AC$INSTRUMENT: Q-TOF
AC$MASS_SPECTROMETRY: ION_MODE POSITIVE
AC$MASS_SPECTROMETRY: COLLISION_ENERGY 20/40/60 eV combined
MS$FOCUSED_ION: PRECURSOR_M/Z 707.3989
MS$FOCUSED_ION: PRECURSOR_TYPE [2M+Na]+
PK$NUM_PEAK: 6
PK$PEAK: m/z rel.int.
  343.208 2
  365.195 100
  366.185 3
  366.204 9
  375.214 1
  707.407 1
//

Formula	C19H26N4O2
Fragments	365.195 C19H26N4NaO2+
Rdbe	9
